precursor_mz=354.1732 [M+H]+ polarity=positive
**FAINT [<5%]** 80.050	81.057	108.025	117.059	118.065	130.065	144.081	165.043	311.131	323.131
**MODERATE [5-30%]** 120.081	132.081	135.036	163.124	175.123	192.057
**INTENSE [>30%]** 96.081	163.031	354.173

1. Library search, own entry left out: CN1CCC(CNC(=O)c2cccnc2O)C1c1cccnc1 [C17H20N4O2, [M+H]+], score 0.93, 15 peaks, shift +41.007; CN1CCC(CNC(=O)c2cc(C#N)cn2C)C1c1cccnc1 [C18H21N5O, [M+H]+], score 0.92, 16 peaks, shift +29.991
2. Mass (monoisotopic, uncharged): 353.1652
3. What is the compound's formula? C19H20FN5O
4. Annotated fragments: 163.031 C8H4FN2O+; 135.036 C7H4FN2+; 96.081 C6H10N+
5. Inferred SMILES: CN1CCC(CNC(=O)c2cc(F)cc3[nH]cnc23)C1c1cccnc1
6. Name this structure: 6-fluoro-N-{[(2R,3S)-1-methyl-2-(pyridin-3-yl)pyrrolidin-3-yl]methyl}-1H-1,3-benzodiazole-4-carboxamide
7. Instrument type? Bruker timsTOF Pro 2
8. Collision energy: stepped 20/40/60 eV
9. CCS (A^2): 186.4
